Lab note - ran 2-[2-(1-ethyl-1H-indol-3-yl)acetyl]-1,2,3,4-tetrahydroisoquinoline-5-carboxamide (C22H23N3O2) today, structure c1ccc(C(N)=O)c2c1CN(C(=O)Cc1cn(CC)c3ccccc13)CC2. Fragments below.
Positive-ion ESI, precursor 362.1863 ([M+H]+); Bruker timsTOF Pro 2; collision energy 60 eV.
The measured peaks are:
- above 30% of base peak: 130.066 [C9H8N+], 158.097 [C11H12N+]
- 5-30%: 143.074 [C10H9N+], 117.069 [C9H9+], 115.055 [C9H7+], 103.055 [C8H7+]
- below 5%: 128.050 [C9H6N+], 77.039 [C6H5+], 91.055 [C7H7+], 160.077 [C10H10NO+], 118.068 [C8H8N+], 142.066 [C10H8N+]
